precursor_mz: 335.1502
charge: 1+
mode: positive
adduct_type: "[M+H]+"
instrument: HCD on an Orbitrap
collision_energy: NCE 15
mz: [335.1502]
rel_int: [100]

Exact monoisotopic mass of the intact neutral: 334.1430. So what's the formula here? C19H18N4O2.
